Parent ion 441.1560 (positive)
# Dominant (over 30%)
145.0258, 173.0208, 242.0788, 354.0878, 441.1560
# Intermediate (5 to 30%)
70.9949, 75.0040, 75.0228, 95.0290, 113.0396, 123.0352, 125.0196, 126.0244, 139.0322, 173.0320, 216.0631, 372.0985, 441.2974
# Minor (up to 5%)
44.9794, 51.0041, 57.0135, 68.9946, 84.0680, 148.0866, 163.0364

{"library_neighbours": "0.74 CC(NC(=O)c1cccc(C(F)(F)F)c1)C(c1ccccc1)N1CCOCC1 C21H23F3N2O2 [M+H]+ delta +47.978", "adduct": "[M+H]+", "neutral_mass": "440.1494", "candidate_formulas": "C20H23F3N4O2S (-1.5 ppm), C15H21FN10O3S (-3.5 ppm), C13H28F3N4O5PS (+3.9 ppm); 126 CHNOPSFCl formulas within 5 ppm", "formula": "C20H23F3N4O2S", "fragments": "354.0878 C16H15F3N3OS+; 173.0208 C8H4F3O+; 145.0258 C7H4F3+", "neutral_losses": "C4H9NO (morpholine) to 354.0878", "smiles": "C1CN(Cc2csc(N3CCN(C(=O)c4cccc(C(F)(F)F)c4)CC3)n2)CCO1", "name": "4-[(2-{4-[3-(TRIFLUOROMETHYL)BENZOYL]PIPERAZIN-1-YL}-1,3-THIAZOL-4-YL)METHYL]MORPHOLINE", "instrument": "Orbitrap ID-X, MSn scans merged into one pseudo-MS2", "collision_energy": "stepped or merged NCE 20/40/45/60"}
